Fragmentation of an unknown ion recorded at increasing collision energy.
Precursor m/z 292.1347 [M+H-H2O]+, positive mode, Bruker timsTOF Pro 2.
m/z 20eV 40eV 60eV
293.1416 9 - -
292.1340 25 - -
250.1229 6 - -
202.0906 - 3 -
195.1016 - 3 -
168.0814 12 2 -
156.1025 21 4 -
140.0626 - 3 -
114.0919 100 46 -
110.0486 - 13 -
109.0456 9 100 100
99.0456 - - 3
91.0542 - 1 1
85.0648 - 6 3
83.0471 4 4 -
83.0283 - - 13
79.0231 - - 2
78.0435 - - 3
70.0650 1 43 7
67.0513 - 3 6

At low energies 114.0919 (C6H12NO+) dominates the spectrum; 109.0456 (C7H6F+) does so at high energies.
FORMULA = C16H20FNO4
SMILES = O=C(O)CCN(C(=O)Cc1ccc(F)cc1)C1CCOCC1
